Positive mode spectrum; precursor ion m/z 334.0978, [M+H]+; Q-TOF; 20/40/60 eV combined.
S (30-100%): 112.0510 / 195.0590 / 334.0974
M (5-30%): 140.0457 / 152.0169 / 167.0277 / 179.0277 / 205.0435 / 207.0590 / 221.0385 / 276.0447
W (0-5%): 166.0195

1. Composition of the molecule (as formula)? C14H15N5O3S
2. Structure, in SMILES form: CCOc1ccc2nc(NC(=O)Cn3ncn(C)c3=O)sc2c1
